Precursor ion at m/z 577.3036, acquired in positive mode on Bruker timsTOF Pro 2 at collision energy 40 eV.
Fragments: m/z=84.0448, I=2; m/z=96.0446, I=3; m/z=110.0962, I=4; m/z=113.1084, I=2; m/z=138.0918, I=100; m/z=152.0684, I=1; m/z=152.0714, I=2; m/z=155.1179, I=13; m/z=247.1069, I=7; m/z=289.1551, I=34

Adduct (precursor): [2M+H]+
So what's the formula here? C16H20N2O3
Can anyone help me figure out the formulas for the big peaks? 289.1551 C16H21N2O3+, 247.1069 C13H15N2O3+, 155.1179 C8H15N2O+, 138.0918 C8H12NO+, 110.0962 C7H12N+, 96.0446 C5H6NO+
Substructure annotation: amide; lactam; phenol; benzene ring
Tentative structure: CC1CC1N1CC(NC(=O)Cc2ccccc2O)CC1=O
